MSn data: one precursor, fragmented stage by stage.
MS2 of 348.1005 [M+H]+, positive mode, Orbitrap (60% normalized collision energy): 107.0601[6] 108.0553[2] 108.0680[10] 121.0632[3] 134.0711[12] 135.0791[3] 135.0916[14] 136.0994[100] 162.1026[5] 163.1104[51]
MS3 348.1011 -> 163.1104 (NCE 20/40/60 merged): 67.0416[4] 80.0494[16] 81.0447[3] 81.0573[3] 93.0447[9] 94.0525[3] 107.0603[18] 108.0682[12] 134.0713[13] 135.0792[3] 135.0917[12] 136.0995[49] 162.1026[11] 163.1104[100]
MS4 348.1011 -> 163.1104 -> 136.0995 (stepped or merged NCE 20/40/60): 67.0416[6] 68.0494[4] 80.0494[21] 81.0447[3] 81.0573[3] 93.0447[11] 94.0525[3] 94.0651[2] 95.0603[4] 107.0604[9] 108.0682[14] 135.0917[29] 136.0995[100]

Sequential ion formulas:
C16H18N3O4S+ -(C7H5O4S)-> C9H13N3+ -(CHN)-> C8H12N2+
{"formula": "C16H17N3O4S", "smiles": "O=S(=O)(Nc1ccc(N2CCCC2)nc1)c1cccc2c1OCO2"}
